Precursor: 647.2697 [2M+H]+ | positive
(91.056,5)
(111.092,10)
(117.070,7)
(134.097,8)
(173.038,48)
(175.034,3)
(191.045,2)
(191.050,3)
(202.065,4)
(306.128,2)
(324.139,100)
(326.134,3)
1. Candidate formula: C15H21N3O3S
2. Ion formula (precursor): C30H43N6O6S2+
3. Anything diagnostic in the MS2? 91.056 = benzyl/tropylium
4. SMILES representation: S(=O)(=O)(NCC(O)Cc1ccccc1)c1c(C)nn(C)c1C
5. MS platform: Bruker timsTOF Pro 2
6. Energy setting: stepped 20/40/60 eV
7. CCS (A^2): 250.3
